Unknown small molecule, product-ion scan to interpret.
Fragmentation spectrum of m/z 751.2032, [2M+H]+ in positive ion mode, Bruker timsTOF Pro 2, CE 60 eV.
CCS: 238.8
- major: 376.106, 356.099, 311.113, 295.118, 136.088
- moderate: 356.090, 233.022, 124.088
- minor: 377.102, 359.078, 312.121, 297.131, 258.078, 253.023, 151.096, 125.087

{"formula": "C14H16F3N5O2S", "rdbe": "8", "groups": "aniline nitrogen, sulfonamide, benzene ring, trifluoromethyl", "smiles": "Cc1nnc(CNc2ccc(S(N)(=O)=O)cc2C(F)(F)F)n1C1CC1"}
